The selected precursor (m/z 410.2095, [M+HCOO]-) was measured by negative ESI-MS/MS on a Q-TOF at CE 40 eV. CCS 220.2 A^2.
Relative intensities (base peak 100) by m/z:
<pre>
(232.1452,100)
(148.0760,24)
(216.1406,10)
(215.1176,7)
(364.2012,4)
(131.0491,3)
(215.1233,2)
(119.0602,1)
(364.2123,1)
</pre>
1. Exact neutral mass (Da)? 365.2103
2. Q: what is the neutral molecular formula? C22H27N3O2
3. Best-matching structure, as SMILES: Cc1cncc(CNC(=O)C2CCN(C(=O)CCc3ccccc3)CC2)c1
